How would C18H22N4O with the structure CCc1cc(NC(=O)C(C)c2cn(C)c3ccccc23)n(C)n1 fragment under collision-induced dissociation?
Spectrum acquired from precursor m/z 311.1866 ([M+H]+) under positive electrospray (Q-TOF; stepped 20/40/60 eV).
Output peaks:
311.187: 595 = C18H23N4O+; 160.113: 110 = C11H14N+; 158.097: 702 = C11H12N+; 157.089: 24 = C11H11N+; 152.083: 1000 = C7H10N3O+; 143.074: 292 = C10H9N+; 137.059: 21 = C6H7N3O+; 126.103: 157 = C6H12N3+; 124.051: 172 = C5H6N3O+; 115.055: 38 = C9H7+; 96.056: 26 = C4H6N3+
Collision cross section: 177.8
